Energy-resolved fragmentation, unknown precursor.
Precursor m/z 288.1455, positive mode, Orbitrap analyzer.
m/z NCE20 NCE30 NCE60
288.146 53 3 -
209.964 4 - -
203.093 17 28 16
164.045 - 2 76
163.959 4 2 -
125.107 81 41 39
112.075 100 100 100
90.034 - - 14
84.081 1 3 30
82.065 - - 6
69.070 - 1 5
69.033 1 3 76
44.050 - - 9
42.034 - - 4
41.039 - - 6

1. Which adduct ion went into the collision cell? [M+H]+
2. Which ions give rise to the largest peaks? 203.093 C10H11N4O+; 125.107 C7H13N2+; 112.075 C6H10NO+; 84.081 C5H10N+; 69.033 C4H5O+
3. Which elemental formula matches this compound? C14H17N5O2
4. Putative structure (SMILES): CN(CCN1CCCC1=O)C(=O)c1cccc2ncnn12
